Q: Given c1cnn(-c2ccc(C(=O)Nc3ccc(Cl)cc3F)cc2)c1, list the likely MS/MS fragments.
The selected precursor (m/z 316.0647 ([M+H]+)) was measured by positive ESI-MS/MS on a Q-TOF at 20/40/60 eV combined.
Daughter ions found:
77.0389=7 <C6H5+>
89.0387=6 <C7H5+>
91.0545=10
116.0497=17
116.9905=28
118.0654=17
143.0607=18 <C9H7N2+>
144.0018=57 <C6H4ClFN+>
144.0684=11 <C9H8N2+>
145.0765=39 <C9H9N2+>
171.0560=32 <C10H7N2O+>
316.0651=100 <C16H12ClFN3O+>
